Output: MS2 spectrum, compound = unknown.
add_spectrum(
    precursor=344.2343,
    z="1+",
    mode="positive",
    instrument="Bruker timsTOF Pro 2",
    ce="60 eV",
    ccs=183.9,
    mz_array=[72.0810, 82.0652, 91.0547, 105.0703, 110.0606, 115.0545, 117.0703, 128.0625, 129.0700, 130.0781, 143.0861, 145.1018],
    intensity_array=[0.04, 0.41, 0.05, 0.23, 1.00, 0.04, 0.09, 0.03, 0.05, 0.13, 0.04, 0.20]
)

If [M+H]+ is correct, the neutral compound is 344.2343 - 1.0073 = 343.2270 Da.
At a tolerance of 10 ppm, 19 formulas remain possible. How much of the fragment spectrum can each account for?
C17H30FN3O3 -0.3 ppm, 82%
C20H29N3O2 +3.0 ppm, 100%
C13H26FN9O +7.5 ppm, 94%
Looks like C20H29N3O2 is the answer: fragments fit, +3.0 ppm, RDBE 8.
Peak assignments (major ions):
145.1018 C11H13+, loss of C9H17N3O2
130.0781 C10H10+, loss of C10H20N3O2
110.0606 C6H8NO+, loss of C14H22N2O
105.0703 C8H9+, loss of C12H21N3O2
82.0652 C5H8N+, loss of C15H22N2O2
Likely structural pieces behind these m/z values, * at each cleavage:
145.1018 *CCCC(*)c1ccccc1C
130.0781 *CCC(*)c1ccccc1C
110.0606 *CCN1CC(*)CC1=O
105.0703 *C(*)c1ccccc1C
This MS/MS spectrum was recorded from O=C(C1CC(=O)N(CCN(C)C)C1)N1CCCC1c1ccccc1C, which has the formula C20H29N3O2.
